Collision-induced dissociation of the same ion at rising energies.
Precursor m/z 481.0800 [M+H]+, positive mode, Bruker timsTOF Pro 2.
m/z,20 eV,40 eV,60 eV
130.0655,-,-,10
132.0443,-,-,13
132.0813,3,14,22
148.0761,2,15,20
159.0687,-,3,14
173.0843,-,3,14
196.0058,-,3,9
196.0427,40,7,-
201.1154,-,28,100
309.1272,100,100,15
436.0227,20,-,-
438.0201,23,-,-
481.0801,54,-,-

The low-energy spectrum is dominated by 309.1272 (C15H21N2O3S+), the high-energy spectrum by 201.1154 (C13H15NO+).
Q: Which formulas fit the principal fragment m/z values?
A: 436.0227 C19H19BrNO4S+, 309.1272 C15H21N2O3S+, 201.1154 C13H15NO+, 196.0427 C9H10NO2S+, 173.0843 C11H11NO+, 159.0687 C10H9NO+, 148.0761 C9H10NO+, 132.0813 C9H10N+
Q: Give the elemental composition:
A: C21H25BrN2O4S
Q: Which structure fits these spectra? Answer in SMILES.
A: c1cc(OCCCC(=O)N2CCCc3cc(S(=O)(=O)N(C)C)ccc32)ccc1Br
